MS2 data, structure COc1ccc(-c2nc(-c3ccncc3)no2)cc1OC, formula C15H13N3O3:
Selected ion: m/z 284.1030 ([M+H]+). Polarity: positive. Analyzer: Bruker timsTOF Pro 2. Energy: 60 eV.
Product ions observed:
122.038 = 184
121.040 = 999
121.029 = 137
120.056 = 268
105.045 = 259
104.026 = 21
94.042 = 22
93.045 = 38
93.034 = 20
79.042 = 231
78.034 = 51
76.031 = 50
66.035 = 23
